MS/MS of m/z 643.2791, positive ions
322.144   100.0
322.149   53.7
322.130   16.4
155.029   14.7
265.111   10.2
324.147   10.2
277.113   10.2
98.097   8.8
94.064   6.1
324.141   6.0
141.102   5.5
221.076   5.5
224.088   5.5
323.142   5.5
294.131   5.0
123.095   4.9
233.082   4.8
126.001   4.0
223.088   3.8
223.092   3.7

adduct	[2M+H]+
formula	C13H19N7OS
fragments	322.144 C13H20N7OS+, 98.097 C6H12N+, 94.064 C6H8N+
groups	amide; primary amine; piperidine; thiazole
smiles	NCCc1nc(C(=O)N2CCCC(Cc3nnn[nH]3)C2)cs1
name	2-(4-{3-[(1H-1,2,3,4-tetrazol-5-yl)methyl]piperidine-1-carbonyl}-1,3-thiazol-2-yl)ethan-1-amine
instrument	Bruker timsTOF Pro 2
collision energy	stepped 20/40/60 eV
